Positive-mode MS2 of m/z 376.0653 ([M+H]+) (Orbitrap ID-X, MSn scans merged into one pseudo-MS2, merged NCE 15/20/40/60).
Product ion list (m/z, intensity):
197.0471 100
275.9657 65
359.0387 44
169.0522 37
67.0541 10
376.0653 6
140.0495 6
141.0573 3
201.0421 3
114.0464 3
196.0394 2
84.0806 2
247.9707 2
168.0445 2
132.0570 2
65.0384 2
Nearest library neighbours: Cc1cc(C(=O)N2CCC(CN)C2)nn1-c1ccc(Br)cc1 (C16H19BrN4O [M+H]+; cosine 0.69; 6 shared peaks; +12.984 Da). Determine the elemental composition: C17H18BrN3O2. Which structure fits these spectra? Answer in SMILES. NC(CNC(=O)c1cccnc1Oc1ccc(Br)cc1)C1CC1.
